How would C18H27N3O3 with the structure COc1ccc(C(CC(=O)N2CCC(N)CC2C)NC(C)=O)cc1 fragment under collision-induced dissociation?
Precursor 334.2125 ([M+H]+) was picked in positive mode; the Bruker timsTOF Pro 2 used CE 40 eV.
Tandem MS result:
strong (>30%): 161.061 99.056 136.077
medium (5-30%): 133.066 98.097 141.103 178.088
CCS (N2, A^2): 184.3
